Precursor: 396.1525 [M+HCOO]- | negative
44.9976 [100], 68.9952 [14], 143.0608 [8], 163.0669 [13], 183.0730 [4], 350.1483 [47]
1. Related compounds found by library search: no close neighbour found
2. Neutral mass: 351.1558
3. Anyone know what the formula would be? C18H20F3N3O
4. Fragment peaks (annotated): 350.1483 C18H19F3N3O-, 183.0730 C9H9F2N2-, 163.0669 C9H8FN2-, 143.0608 C9H7N2-, 68.9952 CF3-
5. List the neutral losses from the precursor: CH2O2 (formic acid from the adduct) to 350.1483
6. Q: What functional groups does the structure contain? amide; benzene ring; pyrazole; trifluoromethyl
7. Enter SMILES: O=C(Cn1nc(C(F)(F)F)c2c1CCCC2)NCCc1ccccc1
8. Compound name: N-Phenethyl-2-(3-trifluoromethyl-4,5,6,7-tetrahydro-indazol-1-yl)-acetamide
9. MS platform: Orbitrap ID-X
10. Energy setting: stepped or merged NCE 15/20/60
